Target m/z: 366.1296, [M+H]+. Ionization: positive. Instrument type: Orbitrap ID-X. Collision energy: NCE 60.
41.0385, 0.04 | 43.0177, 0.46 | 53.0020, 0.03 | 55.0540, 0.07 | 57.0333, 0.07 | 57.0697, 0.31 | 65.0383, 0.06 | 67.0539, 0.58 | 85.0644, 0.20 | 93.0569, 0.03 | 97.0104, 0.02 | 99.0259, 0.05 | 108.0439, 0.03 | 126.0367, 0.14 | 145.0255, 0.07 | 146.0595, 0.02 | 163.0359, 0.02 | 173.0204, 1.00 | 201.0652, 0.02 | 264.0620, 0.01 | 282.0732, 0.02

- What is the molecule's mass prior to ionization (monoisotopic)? 365.1239
- What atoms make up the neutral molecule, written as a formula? C19H18F3NO3
- Parent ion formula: C19H19F3NO3+
- Informative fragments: 57.0697 = butyl cation
- Compound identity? N-[4-(tetrahydro-2-furanylmethoxy)phenyl]-3-(trifluoromethyl)benzamide
- Structure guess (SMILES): O=C(Nc1ccc(OCC2CCCO2)cc1)c1cccc(C(F)(F)F)c1
